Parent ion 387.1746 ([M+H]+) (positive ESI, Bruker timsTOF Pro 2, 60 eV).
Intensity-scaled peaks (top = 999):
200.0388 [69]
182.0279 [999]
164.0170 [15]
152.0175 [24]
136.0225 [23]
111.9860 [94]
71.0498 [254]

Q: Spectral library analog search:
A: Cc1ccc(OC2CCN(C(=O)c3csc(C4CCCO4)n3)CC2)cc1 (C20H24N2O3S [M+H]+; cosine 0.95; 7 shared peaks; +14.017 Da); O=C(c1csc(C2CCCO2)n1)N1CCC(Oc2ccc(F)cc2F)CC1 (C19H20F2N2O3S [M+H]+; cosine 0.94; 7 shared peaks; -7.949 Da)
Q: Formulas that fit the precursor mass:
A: C21H26N2O3S (+2.4 ppm), C11H24F6N6S (-3.7 ppm), C15H26ClF3N4O2 (-6.0 ppm); 100 CHNOPSFCl formulas within 10 ppm
Q: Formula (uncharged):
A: C21H26N2O3S
Q: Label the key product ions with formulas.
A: 182.0279 C8H8NO2S+, 111.9860 C4H2NOS+, 71.0498 C4H7O+
Q: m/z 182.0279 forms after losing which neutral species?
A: C13H19NO
Q: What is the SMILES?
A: c1(C)ccc(OC2CCN(C(=O)c3csc(C4CCCO4)n3)CC2)cc1C
